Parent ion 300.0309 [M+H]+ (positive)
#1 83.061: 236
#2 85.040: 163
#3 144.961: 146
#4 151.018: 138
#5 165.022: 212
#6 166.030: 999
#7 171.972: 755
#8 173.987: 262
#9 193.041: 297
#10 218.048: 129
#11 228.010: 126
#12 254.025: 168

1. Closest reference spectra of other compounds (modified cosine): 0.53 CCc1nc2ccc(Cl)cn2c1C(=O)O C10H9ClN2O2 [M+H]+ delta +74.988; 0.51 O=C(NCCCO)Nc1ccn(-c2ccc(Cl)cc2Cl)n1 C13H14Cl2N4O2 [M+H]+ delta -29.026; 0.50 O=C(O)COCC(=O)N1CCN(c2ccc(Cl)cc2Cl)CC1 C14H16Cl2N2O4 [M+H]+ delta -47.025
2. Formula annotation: C12H11Cl2N3O2
3. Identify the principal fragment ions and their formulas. 254.025 C11H10Cl2N3+; 218.048 C11H9ClN3+; 144.961 C6H3Cl2+
4. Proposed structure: c1cc(-n2cc(NC(=O)C(C)O)cn2)c(Cl)cc1Cl
5. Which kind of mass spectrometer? Bruker timsTOF Pro 2
6. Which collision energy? 40 eV
7. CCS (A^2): 168.7
